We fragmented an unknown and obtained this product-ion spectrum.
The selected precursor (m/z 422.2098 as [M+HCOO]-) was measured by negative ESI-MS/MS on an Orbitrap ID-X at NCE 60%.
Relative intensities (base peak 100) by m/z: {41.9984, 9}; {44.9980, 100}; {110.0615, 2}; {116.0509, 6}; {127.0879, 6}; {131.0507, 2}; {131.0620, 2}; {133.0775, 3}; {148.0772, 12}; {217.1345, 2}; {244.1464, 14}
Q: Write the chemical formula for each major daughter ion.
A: 244.1464 C14H18N3O-; 148.0772 C9H10NO-; 127.0879 C6H11N2O-; 116.0509 C8H6N-; 41.9984 CNO-
Q: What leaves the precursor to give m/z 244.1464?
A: C10H10O3
Q: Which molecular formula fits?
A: C23H27N3O2
Q: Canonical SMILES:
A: C(CC(=O)N1CCC(C(=O)NC2CC2c2cccnc2)CC1)c1ccccc1
